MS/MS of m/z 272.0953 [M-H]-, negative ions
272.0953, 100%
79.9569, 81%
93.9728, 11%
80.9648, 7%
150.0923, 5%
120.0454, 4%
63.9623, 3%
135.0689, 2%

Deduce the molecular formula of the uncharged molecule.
C12H19NO4S
Informative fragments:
79.9569 = SO3 radical anion
Translate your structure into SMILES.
CCN(CCCS(=O)(=O)O)c1cccc(OC)c1
Which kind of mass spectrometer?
Orbitrap ID-X, MSn scans merged into one pseudo-MS2
CE:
merged NCE 20/40/45/60
